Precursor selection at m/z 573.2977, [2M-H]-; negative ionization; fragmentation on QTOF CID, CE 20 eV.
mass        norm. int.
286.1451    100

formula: C17H21NO3
fragments: 286.1451 C17H20NO3-
